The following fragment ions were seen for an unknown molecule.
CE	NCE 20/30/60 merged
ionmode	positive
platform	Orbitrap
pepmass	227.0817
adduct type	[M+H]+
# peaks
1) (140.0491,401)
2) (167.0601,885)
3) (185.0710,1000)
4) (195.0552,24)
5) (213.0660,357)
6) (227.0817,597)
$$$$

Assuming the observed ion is [M+H]+, M is 227.0817 - 1.0073 = 226.0744 Da.
Considering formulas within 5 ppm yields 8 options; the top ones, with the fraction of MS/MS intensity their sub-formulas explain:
C5H12ClFN6O -0.4 ppm, 52%
C13H10N2O2 +0.9 ppm, 100%
C6H10N8S -2.2 ppm, 13%
C10H14ClF3 +3.6 ppm, 13%
C8H11ClN6 +4.7 ppm, 37%
Unlike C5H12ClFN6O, C13H10N2O2 can explain m/z 167.0601, namely as C11H7N2+.
Most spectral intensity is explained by C13H10N2O2; it sits at +0.9 ppm with RDBE 10.
Consistent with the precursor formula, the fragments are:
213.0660 C12H9N2O2+, loss of CH2
185.0710 C11H9N2O+, loss of C2H2O
167.0601 C11H7N2+, loss of C2H4O2
Structural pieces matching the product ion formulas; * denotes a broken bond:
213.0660 *OC(=O)c1nccc2c1[nH]c1ccccc12
167.0601 *c1nccc2c1[nH]c1ccccc12
Natural-product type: Alkaloids; Tryptophan alkaloids
Which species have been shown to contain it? Picrasma quassioides, Eurycoma longifolia and others
Structure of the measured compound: Methyl 9H-pyrido(3,4-b)indole-1-carboxylate, C13H10N2O2, c1cccc2c1[nH]c1c(C(=O)OC)nccc12.
